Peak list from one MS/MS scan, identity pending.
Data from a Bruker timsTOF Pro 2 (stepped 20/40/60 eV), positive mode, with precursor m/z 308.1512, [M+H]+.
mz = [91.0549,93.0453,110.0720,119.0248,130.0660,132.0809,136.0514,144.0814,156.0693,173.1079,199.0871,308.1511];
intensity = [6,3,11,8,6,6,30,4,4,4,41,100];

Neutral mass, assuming [M+H]+: 308.1512 - 1.0073 = 307.1439 Da.
Against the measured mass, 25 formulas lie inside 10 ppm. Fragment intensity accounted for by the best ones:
C14H18FN5O2 -1.7 ppm, 100%
C17H17N5O +2.0 ppm, 100%
C15H22N3O2P -3.4 ppm, 100%
Tied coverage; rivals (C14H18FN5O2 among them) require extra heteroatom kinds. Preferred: C17H17N5O, +2.0 ppm, RDBE 12.
Breaking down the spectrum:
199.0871 C12H11N2O+, loss of C5H7N3
173.1079 C11H13N2+, loss of C6H5N3O
156.0693 C10H8N2+, loss of C7H10N3O
136.0514 C6H6N3O+, loss of C11H12N2
119.0248 C6H3N2O+, loss of C11H15N3
110.0720 C5H8N3+, loss of C12H10N2O
93.0453 C5H5N2+, loss of C12H13N3O
91.0549 C7H7+, loss of C10H11N5O
Proposed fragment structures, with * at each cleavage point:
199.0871 *C(=O)c1cnn(-c2ccccc2C)c1C
173.1079 *c1cnn(-c2ccccc2C)c1C
136.0514 *C(=O)Nc1ccc(N)nc1
119.0248 *C(=O)Nc1ccc(*)nc1
Everything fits Cc1ccccc1-n1ncc(C(=O)Nc2ccc(N)nc2)c1C, a C17H17N5O molecule.
